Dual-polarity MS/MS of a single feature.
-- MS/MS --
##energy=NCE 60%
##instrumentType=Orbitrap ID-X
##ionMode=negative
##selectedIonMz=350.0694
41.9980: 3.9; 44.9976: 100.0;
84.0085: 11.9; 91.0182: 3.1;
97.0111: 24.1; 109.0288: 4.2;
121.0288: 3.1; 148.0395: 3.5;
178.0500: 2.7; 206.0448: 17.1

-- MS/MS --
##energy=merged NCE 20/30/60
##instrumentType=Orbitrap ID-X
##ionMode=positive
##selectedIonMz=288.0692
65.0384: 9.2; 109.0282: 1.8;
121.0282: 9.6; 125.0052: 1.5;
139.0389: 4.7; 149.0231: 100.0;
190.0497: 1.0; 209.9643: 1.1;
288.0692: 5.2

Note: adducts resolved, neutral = 305.0712 from 350.0694 as [M+HCOO]-; 305.0725 from 288.0692 as [M+H-H2O]+.
Question: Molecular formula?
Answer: C15H15NO4S
Question: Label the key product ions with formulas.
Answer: from the [M+H-H2O]+ precursor, 149.0231 C8H5O3+; 121.0282 C7H5O2+; 65.0384 C5H5+
Question: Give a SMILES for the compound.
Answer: Cc1ccsc1C(O)CNC(=O)c1ccc2c(c1)OCO2
